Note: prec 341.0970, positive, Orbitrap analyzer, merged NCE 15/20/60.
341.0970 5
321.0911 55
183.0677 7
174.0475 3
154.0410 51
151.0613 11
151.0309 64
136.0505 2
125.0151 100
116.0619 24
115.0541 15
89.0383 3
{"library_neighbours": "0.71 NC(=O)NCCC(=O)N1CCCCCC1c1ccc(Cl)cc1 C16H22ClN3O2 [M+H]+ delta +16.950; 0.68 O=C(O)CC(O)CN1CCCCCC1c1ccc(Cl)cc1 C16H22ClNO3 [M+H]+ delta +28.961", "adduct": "[M+H]+", "candidate_formulas": "C16H21O4PS (-0.3 ppm), C15H17FN2O4S (+1.2 ppm), C15H15ClF2N4O (-1.5 ppm), C13H19F2O6P (+2.9 ppm), C18H16F4S (-3.4 ppm); 49 CHNOPSFCl formulas within 5 ppm", "formula": "C15H15ClF2N4O", "fragments": "321.0911 C15H15ClFN4O+, 183.0677 C7H8FN4O+, 174.0475 C6H6F2N3O+, 154.0410 C6H5FN3O+, 151.0613 C6H7N4O+, 151.0309 C9H8Cl+, 125.0151 C7H6Cl+, 115.0541 C9H7+", "groups": "urea, benzene ring, pyrazole, aryl chloride", "smiles": "Cn1ncc(NC(=O)N2CC(c3ccc(Cl)cc3)C2)c1C(F)F", "name": "3-(4-chlorophenyl)-N-[5-(difluoromethyl)-1-methyl-1H-pyrazol-4-yl]azetidine-1-carboxamide"}
